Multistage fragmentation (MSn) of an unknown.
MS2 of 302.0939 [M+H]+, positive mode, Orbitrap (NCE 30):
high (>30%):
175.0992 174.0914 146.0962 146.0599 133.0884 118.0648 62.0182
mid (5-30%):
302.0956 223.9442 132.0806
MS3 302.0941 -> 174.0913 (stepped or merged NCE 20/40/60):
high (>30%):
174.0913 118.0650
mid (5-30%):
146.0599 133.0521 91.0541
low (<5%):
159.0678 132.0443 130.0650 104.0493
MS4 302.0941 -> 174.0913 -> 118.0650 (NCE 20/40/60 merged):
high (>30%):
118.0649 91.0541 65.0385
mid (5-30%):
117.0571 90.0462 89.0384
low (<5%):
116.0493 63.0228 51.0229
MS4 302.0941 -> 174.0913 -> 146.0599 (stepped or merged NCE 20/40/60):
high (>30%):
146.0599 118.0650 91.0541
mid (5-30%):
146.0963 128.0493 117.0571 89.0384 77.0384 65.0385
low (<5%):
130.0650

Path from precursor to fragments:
C17H17ClNO2+ -(C6H5ClO)-> C11H12NO+ -(C3H4O)-> C8H8N+
C17H17ClNO2+ -(C6H5ClO)-> C11H12NO+ -(C2H4)-> C9H8NO+
FORMULA: C17H16ClNO2
SMILES: O=C(COc1ccccc1Cl)N1CCCc2ccccc21
